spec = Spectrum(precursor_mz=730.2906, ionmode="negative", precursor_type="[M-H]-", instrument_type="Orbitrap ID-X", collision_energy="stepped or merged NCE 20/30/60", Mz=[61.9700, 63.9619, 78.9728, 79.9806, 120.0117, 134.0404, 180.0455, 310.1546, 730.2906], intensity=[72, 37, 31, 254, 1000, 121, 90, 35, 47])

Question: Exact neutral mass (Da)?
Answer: 731.3000
Question: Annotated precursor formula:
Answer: C35H45FN5O9S-
Question: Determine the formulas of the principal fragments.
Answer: 79.9806 H2NO2S-, 78.9728 HNO2S-, 63.9619 O2S-, 61.9700 NOS-
Question: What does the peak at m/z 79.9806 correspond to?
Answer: H2NO2S-
Question: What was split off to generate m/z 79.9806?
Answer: C35H43FN4O7
Question: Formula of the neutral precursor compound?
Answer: C35H46FN5O9S
Question: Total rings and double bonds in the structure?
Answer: 15
Question: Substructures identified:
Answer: amide, lactam, sulfonamide, carbamate, benzene ring, pyrrolidine, aryl fluoride
Question: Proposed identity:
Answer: Danoprevir
Question: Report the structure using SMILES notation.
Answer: CC(C)(C)OC(=O)NC1CCCCCC=CC2CC2(C(=O)NS(=O)(=O)C2CC2)NC(=O)C2CC(OC(=O)N3Cc4cccc(F)c4C3)CN2C1=O
